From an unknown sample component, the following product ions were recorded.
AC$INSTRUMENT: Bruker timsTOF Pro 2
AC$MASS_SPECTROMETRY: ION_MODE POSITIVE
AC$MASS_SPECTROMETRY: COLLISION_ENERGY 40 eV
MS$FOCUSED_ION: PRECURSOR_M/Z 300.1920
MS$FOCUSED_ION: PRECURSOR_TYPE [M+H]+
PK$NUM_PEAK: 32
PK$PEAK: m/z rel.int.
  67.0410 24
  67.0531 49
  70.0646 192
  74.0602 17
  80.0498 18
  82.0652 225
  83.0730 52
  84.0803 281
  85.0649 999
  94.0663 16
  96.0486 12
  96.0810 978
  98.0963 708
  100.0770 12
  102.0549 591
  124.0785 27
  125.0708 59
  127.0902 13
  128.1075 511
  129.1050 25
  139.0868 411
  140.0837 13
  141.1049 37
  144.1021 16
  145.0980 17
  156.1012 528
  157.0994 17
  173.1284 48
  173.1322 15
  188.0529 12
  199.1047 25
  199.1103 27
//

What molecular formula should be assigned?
C14H25N3O4
Report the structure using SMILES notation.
COCC(=O)N1CCC(NC(=O)NC2CC(OC)C2)CC1
